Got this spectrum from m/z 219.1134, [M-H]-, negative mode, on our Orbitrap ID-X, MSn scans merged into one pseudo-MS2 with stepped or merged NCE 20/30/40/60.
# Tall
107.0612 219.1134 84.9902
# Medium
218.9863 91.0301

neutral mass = 220.1212
formula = C12H16N2O2
smiles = CN(c1cc(C(=O)O)ccn1)C1CCCC1
